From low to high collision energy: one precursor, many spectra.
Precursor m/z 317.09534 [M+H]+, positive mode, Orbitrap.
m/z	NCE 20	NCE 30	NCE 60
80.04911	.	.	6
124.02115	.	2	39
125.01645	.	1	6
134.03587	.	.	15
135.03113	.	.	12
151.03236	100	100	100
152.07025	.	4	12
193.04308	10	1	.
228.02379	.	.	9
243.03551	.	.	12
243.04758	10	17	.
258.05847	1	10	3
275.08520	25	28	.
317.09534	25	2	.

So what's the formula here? C16H16N2O3S. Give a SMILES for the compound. COc1ccc(C2CC(c3ccsc3)=NN2C(C)=O)cc1O.
